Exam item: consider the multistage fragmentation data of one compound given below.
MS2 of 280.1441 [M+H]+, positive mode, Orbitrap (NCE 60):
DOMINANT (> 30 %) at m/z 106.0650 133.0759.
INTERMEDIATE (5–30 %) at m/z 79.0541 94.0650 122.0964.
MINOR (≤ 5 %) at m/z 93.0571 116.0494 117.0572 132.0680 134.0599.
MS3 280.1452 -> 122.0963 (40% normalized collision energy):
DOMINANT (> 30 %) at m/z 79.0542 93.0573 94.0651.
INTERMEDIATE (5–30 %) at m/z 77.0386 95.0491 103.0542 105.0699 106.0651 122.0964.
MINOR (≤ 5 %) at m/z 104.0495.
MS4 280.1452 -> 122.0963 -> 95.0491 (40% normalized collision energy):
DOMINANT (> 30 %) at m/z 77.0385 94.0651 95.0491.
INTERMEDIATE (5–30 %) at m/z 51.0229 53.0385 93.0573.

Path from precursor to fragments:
C17H18N3O+ -(C9H6N2O)-> C8H12N+
FORMULA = C17H17N3O
SMILES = O=C(Nc1ccc(CC)cc1)Nc1c[nH]c2ccccc12
